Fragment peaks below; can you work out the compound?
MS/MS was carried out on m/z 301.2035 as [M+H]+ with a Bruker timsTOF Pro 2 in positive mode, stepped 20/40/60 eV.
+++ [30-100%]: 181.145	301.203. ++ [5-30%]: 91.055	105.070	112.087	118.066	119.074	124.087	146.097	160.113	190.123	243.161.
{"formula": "C17H24N4O", "groups": "tertiary amine; benzene ring; morpholine", "smiles": "CC(C)c1nc(CN2CC(c3ccccc3)OCC2C)n[nH]1"}
